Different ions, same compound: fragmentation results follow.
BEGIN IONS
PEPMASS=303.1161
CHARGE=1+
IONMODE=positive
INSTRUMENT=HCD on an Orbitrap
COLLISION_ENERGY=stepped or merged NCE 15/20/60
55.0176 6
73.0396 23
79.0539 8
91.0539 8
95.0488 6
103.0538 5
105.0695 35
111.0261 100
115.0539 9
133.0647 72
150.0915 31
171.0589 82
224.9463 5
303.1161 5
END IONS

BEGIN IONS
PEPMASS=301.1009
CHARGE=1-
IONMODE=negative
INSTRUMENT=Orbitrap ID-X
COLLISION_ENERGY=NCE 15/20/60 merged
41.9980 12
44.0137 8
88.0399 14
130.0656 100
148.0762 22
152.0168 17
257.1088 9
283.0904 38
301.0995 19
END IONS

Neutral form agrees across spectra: 302.1088 from 303.1161 as [M+H]+, 302.1082 from 301.1009 as [M-H]-.
formula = C16H18N2O2S
fragments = from the [M+H]+ precursor, 171.0589 C7H11N2OS+; 150.0915 C9H12NO+; 133.0647 C9H9O+; 111.0261 C6H7S+; 105.0695 C8H9+
name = 1-[(1R,2S)-2-hydroxy-2,3-dihydro-1H-inden-1-yl]-3-[(5-methylthiophen-2-yl)methyl]urea
smiles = Cc1ccc(CNC(=O)NC2c3ccccc3CC2O)s1
